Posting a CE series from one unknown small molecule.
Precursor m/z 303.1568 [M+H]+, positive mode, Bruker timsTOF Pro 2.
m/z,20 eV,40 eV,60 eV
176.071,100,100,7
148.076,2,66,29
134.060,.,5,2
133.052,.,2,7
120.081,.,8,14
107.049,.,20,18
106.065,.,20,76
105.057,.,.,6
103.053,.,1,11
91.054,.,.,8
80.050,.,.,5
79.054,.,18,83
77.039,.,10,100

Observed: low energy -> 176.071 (C10H10NO2+) base peak; high energy -> 77.039 (C6H5+) base peak.
Q: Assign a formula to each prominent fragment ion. 176.071 C10H10NO2+; 148.076 C9H10NO+; 120.081 C8H10N+; 106.065 C7H8N+; 103.053 C8H7+; 77.039 C6H5+. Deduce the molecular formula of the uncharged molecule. C14H18N6O2. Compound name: 3-acetamido-4-methyl-N-[1-(1-methyl-1H-1,2,3,4-tetrazol-5-yl)ethyl]benzamide. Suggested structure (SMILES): CC(=O)Nc1cc(C(=O)NC(C)c2nnnn2C)ccc1C.
